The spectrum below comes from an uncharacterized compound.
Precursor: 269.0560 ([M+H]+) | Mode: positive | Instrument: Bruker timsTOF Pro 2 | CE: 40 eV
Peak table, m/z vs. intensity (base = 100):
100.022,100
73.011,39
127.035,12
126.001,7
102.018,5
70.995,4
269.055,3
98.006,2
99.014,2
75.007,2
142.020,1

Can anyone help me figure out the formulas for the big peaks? 127.035 C7H5F2+, 126.001 C5H4NOS+, 100.022 C4H6NS+
What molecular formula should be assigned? C12H10F2N2OS
Sum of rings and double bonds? 8
Which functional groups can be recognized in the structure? amide, benzene ring, thiazole, aryl fluoride
Elucidated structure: Cc1ncsc1C(=O)NCc1cc(F)cc(F)c1
